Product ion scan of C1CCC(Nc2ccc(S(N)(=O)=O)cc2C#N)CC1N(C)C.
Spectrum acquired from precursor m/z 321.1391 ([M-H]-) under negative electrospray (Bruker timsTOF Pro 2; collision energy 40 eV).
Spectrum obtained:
strong (>30%): 117.0463 [C7H5N2-] 131.0475 242.1671 [C15H20N3-] 321.1390 [C15H21N4O2S-]
medium (5-30%): 77.9679 102.0357 [C7H4N-] 127.0309 [C8H3N2-] 195.0102 [C7H5N3O2S-] 196.0201 197.1072 241.1569 [C15H19N3-]
weak (<5%): 144.0707 [C9H8N2-]
CCS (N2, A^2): 186.9
